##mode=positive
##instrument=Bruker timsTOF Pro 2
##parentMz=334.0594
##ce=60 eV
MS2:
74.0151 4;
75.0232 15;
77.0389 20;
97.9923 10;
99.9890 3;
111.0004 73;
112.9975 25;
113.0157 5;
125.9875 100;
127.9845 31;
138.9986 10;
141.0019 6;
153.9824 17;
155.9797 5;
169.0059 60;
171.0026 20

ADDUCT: [M+H]+
NEUTRAL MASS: 333.0516
CANDIDATE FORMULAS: C15H12ClN3O4 (+1.5 ppm), C19H6F3N3 (+2.2 ppm), C8H14F3N5O2S2 (-5.9 ppm), C8H17ClN3O7P (+8.6 ppm); 84 CHNOPSFCl formulas within 10 ppm
FORMULA: C15H12ClN3O4
PRECURSOR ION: C15H13ClN3O4+
FRAGMENTS: 169.0059 C8H6ClO2+, 113.0157 C6H6Cl+, 111.0004 C6H4Cl+, 97.9923 C5H3Cl+, 77.0389 C6H5+, 75.0232 C6H3+, 74.0151 C6H2+
SMILES: COc1cc(Cl)ccc1C(=O)NCc1noc(-c2ccco2)n1
NAME: 4-chloro-N-{[5-(furan-2-yl)-1,2,4-oxadiazol-3-yl]methyl}-2-methoxybenzamide
